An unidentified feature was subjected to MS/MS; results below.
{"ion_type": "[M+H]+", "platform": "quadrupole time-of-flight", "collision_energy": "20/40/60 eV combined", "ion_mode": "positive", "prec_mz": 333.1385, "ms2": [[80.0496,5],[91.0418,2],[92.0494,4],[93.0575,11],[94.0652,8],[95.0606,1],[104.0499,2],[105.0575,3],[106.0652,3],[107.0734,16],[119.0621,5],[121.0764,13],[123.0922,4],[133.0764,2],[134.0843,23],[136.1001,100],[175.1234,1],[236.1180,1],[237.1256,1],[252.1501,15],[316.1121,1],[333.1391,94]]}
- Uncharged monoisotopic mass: 332.1307
- What's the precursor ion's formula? C16H21N4O2S+
- Annotate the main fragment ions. 252.1501 C16H18N3+, 136.1001 C8H12N2+, 134.0843 C8H10N2+, 121.0764 C7H9N2+, 94.0652 C6H8N+, 93.0575 C6H7N+, 92.0494 C6H6N+, 80.0496 C5H6N+
- m/z 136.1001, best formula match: C8H12N2+
- Neutral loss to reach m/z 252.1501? H3NO2S
- Neutral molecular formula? C16H20N4O2S
- Total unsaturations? 9
- Which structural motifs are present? aniline nitrogen; sulfonamide; benzene ring; pyridine
- Compound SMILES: CN(C)c1cc(CN2CCc3ccc(S(N)(=O)=O)cc32)ccn1
